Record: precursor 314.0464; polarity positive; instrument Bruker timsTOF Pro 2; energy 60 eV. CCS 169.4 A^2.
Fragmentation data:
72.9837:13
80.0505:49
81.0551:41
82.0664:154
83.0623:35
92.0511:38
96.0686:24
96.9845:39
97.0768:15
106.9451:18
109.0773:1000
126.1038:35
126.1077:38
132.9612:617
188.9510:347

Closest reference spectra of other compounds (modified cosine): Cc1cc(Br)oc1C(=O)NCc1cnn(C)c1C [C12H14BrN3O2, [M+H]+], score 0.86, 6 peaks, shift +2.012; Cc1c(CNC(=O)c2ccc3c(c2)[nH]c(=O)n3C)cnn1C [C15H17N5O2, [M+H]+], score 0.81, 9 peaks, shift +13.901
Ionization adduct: [M+H]+
Identify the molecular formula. C13H13Cl2N3O2
What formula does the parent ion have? C13H14Cl2N3O2+
Please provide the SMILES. Cn1cc(CCNC(=O)c2c(O)cc(Cl)cc2Cl)cn1
